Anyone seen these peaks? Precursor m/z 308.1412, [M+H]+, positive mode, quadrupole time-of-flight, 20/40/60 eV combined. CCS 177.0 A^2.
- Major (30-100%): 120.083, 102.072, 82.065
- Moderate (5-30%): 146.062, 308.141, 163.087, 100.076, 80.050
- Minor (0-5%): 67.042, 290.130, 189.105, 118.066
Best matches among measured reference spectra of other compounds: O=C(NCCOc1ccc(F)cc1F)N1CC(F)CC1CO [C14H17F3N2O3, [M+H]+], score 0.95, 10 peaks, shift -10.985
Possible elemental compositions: C17H22ClNO2 (+0.1 ppm), C15H18FN3O3 (+2.3 ppm), C13H23FNO4P (-3.1 ppm), C15H21N3O2S (-5.0 ppm), C12H22FN3O3S (-8.7 ppm); 31 CHNOPSFCl formulas within 10 ppm
State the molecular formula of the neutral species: C15H18FN3O3
Present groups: alcohol; nitrile; urea; benzene ring; pyrrolidine
Propose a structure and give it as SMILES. N(CCOc1ccc(C#N)cc1)C(=O)N1CC(F)CC1CO
